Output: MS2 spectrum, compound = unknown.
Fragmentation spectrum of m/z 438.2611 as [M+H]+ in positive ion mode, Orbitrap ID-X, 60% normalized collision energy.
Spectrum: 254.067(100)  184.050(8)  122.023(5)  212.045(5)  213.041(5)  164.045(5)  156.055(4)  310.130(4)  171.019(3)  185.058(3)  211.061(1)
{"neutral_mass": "437.2539", "precursor_ion": "C23H32N7O2+", "fragments": "310.130 C16H16N5O2+; 254.067 C12H8N5O2+; 184.050 C10H6N3O+; 156.055 C9H6N3+", "formula": "C23H31N7O2", "rdbe": "12", "class": "Organoheterocyclic compounds > Pyridines and derivatives > Pyrazolylpyridines", "groups": "amide; tertiary amine; pyridine; piperazine; pyrazole", "smiles": "CCCN1CCN(C(=O)c2cnn(-c3cc(-c4nc(C(C)(C)C)no4)ccn3)c2C)CC1"}
